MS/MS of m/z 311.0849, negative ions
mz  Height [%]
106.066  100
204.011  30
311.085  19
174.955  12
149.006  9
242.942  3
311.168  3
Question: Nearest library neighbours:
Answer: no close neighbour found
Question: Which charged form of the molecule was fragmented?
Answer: [M-H]-
Question: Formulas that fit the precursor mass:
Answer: C11H19Cl2FN4O (+0.6 ppm), C11H18ClF5O2 (+2.0 ppm), C17H16N2O2S (-3.4 ppm), C14H18Cl2N4 (+4.2 ppm); 29 CHNOPSFCl formulas within 5 ppm
Question: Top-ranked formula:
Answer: C17H16N2O2S
Question: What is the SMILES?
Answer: Cc1ccccc1NC(=O)NCc1cc(-c2ccoc2)cs1
Question: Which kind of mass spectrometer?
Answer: Orbitrap ID-X
Question: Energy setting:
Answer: 15% (normalized)
